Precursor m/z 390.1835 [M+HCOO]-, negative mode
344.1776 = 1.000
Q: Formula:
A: C19H24FN3O2
Q: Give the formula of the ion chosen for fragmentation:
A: C20H25FN3O4-
Q: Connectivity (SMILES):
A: CC(C)CC(C(=O)Nc1ccc(F)c(C(=O)N(C)C)c1)n1cccc1
Q: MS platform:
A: Orbitrap ID-X
Q: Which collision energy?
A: 15% (normalized)
